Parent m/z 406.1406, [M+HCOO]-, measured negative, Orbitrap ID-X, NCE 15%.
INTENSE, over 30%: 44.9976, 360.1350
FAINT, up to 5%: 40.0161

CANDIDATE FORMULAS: C11H17F2N9O3 (+0.4 ppm), C21H19N3O3 (-0.7 ppm), C10H24FN5O6S (-2.0 ppm); 40 CHNOPSFCl formulas within 5 ppm
FORMULA: C21H19N3O3
FRAGMENTS: 360.1350 C21H18N3O3-
NEUTRAL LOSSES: CH2O2 (formic acid from the adduct) to 360.1350
SMILES: CNC(=O)c1cccc(NC(=O)c2nc(-c3ccccc3)oc2C2CC2)c1
